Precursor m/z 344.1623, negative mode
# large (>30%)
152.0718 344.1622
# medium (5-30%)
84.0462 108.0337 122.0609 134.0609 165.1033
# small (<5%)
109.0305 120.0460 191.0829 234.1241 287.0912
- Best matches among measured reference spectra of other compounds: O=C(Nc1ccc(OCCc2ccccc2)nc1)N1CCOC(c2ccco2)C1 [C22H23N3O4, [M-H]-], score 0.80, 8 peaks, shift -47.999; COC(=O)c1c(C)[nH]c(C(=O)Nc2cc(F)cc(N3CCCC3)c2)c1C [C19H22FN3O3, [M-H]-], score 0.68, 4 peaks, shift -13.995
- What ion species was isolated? [M-H]-
- Candidate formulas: C18H23N3O4 (+2.1 ppm), C21H22F3N (-2.5 ppm), C15H27N3O4S (-7.7 ppm), C13H21F2N7O2 (-8.4 ppm); 48 CHNOPSFCl formulas within 10 ppm
- Formula: C18H23N3O4
- Which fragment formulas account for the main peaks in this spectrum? 287.0912 C14H13N3O4-; 165.1033 C9H13N2O-; 152.0718 C8H10NO2-; 134.0609 C8H8NO-; 122.0609 C7H8NO-; 109.0305 C6H5O2-; 108.0337 C5H4N2O-; 84.0462 C4H6NO-
- Please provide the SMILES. CC(C)COc1ccc(NC(=O)N2CCOC(c3ccco3)C2)cn1
- Which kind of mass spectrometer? Bruker timsTOF Pro 2
- Which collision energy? 20 eV
- CCS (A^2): 195.3
